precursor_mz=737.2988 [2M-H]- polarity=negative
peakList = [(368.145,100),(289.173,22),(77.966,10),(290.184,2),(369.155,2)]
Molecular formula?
C17H24FN3O3S
Precursor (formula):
C34H47F2N6O6S2-
Formula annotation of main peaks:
368.145 C17H23FN3O3S-; 77.966 NO2S-
Structure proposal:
S(N)(=O)(=O)N1CCC(C(=O)NC2CCC(c3ccc(F)cc3)C2)CC1
Instrument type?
Bruker timsTOF Pro 2
Energy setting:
stepped 20/40/60 eV
Collision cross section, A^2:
266.5
